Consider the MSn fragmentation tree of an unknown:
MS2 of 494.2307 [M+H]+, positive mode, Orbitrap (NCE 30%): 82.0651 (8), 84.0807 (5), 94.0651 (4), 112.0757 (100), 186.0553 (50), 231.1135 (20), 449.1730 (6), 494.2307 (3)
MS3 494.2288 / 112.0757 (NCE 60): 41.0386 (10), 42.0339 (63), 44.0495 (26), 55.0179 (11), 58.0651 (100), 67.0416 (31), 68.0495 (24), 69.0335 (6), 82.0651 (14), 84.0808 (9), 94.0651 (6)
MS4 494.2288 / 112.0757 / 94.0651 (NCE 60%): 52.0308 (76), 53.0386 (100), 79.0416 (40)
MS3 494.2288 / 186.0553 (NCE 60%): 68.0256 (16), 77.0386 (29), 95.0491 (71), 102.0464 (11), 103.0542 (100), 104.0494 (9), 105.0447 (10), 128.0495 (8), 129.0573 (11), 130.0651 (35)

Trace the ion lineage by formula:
C28H28N7O2+, minus C22H18N6O gives C6H10NO+, minus H2O gives C6H8N+
C28H28N7O2+, minus C17H20N6 gives C11H8NO2+
1. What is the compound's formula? C28H27N7O2
2. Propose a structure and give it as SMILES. CN(C)CC=CC(=O)Nc1cccc(C(=O)Nc2ccc(Nc3nccc(-c4cccnc4)n3)cc2)c1
3. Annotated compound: JNK-IN-7
